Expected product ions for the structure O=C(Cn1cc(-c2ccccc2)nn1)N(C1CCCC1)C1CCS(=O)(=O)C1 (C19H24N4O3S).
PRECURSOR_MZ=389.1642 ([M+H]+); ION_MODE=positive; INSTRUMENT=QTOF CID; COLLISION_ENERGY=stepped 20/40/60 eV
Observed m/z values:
84.0811	0.196 C5H10N+
91.0548	0.145 C7H7+
103.0547	0.111
116.0502	0.111
119.0171	0.213 C4H7O2S+
130.0659	0.317
136.0436	0.239 C4H10NO2S+
146.0278	0.121 C5H8NO2S+
148.0765	0.214
175.0869	0.094
176.0384	0.213 C6H10NO3S+
202.0903	0.332 C9H16NO2S+
244.1004	0.074 C11H18NO3S+
293.0957	0.295
321.1019	0.104 C14H17N4O3S+
389.1647	1.000 C19H25N4O3S+
Collision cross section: 201.0
